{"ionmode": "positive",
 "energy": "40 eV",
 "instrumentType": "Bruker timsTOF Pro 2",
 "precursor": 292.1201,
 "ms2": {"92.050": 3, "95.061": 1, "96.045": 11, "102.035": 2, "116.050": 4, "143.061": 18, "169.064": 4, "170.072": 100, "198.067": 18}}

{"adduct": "[M+H]+", "formula": "C16H13N5O", "smiles": "O=C(Nc1ccncc1)c1cccc(Nc2cnccn2)c1"}
